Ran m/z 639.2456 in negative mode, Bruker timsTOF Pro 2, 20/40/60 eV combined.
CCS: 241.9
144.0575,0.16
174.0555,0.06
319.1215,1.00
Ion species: [2M-H]-. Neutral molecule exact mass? 320.1273. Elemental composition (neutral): C18H16N4O2. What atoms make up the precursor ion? C36H31N8O4-. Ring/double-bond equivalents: 13. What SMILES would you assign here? O=C(c1ccc(-n2cnnc2)cc1)N1CCCc2cccc(O)c21.
